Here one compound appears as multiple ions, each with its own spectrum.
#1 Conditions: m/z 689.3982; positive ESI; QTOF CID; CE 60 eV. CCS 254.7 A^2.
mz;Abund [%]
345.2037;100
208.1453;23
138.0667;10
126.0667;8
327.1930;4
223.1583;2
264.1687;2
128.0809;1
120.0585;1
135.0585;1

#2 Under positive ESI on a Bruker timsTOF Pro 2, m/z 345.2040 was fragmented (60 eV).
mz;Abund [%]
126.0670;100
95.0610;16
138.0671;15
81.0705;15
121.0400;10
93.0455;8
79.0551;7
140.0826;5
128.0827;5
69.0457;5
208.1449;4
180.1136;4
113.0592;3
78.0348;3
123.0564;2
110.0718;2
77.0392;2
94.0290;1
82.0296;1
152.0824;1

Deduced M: 344.1955 from 689.3982 as [2M+H]+, 344.1967 from 345.2040 as [M+H]+.
FORMULA	C17H24N6O2
FRAGMENTS	from the [M+H]+ precursor, 138.0671 C6H8N3O+, 126.0670 C5H8N3O+, 121.0400 C6H5N2O+, 95.0610 C5H7N2+, 81.0705 C6H9+
SMILES	Cc1cc(C(=O)NC2CCCCC2Cc2nn(C)c(=O)n2C)cnn1
